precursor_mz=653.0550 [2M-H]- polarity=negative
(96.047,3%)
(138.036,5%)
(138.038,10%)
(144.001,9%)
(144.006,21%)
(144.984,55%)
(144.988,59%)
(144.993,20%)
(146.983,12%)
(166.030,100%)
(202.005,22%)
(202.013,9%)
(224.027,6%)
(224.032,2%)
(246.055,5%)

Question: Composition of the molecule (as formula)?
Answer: C14H11ClFNO5
Question: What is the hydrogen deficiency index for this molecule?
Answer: 9
Question: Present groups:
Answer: carboxylic acid, amide, benzene ring, furan, aryl fluoride, aryl chloride
Question: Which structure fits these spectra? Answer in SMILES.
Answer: O=C(COc1ccc(F)cc1Cl)NCc1ccc(C(=O)O)o1
Question: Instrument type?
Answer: Bruker timsTOF Pro 2
Question: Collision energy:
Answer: 60 eV
Question: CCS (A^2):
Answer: 240.4
